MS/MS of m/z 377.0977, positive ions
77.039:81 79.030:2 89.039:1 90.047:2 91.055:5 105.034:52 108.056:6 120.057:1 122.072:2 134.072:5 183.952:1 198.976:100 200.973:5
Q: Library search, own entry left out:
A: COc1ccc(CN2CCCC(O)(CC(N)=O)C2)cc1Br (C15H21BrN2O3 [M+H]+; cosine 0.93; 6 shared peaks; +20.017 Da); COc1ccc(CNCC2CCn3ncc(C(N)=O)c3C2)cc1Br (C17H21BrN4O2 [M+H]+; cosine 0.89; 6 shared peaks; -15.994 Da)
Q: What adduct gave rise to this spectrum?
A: [M+H]+
Q: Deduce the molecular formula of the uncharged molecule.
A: C17H21BrN4O
Q: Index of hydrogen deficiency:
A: 9
Q: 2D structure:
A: COc1ccc(CNC2CCN(c3ncccn3)CC2)cc1Br
Q: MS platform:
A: Bruker timsTOF Pro 2
Q: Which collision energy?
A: 60 eV
Q: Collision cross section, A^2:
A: 181.6
